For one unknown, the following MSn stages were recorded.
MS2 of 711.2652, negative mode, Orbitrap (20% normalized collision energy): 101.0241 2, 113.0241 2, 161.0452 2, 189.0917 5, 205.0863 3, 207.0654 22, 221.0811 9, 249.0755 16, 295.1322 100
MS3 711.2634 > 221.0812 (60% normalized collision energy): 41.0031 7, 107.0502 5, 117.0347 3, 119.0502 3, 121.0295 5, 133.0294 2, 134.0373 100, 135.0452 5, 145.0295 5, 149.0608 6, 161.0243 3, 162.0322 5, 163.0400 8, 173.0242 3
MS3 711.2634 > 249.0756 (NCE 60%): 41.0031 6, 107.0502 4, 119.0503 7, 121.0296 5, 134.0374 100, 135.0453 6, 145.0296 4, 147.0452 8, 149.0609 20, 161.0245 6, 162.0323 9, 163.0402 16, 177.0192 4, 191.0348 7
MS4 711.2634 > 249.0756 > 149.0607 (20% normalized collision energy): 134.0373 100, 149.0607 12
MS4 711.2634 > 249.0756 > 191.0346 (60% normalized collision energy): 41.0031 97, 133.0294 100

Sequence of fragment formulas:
C37H43O14- -(C25H30O10)-> C12H13O4-
C37H43O14- -(C24H30O9)-> C13H13O5- -(C4H4O3)-> C9H9O2-
C37H43O14- -(C24H30O9)-> C13H13O5- -(C3H6O)-> C10H7O4-
Question: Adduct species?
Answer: [M+HCOO]-
Question: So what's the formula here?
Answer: C36H42O12
Question: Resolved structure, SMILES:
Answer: COc1ccc(C=CC(=O)OCC2OC(OC(CCc3ccc(O)cc3)CC(=O)CCc3ccc(O)cc3)C(O)C(O)C2O)cc1OC
